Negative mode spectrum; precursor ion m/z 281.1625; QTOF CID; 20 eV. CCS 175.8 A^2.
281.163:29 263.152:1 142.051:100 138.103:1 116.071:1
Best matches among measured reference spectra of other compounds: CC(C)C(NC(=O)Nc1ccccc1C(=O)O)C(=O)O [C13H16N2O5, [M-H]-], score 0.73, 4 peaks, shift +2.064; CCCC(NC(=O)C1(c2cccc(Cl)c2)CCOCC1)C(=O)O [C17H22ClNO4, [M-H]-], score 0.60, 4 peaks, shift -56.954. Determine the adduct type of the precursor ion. [M-H]-. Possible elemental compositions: C13H22N4O3 (+2.1 ppm), C12H26O7 (+6.8 ppm), C10H26N4O3S (-9.9 ppm); 11 CHNOPSFCl formulas within 10 ppm. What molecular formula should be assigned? C13H22N4O3. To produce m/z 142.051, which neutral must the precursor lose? C7H13N3. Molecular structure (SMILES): CC(C)(C)n1cc(NC(=O)NC2(CO)CCOC2)cn1.
